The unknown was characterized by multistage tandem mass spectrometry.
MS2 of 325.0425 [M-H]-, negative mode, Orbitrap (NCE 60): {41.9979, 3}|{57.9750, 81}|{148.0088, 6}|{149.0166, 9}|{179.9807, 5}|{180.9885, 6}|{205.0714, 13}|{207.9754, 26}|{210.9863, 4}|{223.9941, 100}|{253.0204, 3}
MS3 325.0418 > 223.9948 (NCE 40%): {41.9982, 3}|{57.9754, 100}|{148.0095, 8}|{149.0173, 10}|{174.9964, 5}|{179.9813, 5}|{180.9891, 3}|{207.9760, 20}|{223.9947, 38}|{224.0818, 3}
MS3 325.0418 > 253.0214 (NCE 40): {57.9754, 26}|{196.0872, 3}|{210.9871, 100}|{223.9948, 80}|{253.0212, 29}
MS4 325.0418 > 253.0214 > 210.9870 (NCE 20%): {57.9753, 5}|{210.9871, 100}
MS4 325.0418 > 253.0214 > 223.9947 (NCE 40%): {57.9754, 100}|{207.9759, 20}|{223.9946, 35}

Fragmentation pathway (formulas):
C12H13N4O3S2- -(C4H7NO2)-> C8H6N3OS2-
C12H13N4O3S2- -(C3H4O2)-> C9H9N4OS2- -(C2H4N)-> C7H5N3OS2-
C12H13N4O3S2- -(C3H4O2)-> C9H9N4OS2- -(CH3N)-> C8H6N3OS2-
formula: C12H14N4O3S2
smiles: CCOC(=O)N1CCc2c(sc3[nH]c(=S)n(N)c(=O)c23)C1
name: ethyl 3-amino-4-oxo-2-thioxo-1,3,4,5,6,8-hexahydropyrido[4',3':4,5]thieno[2,3-d]pyrimidine-7(2H)-carboxylate
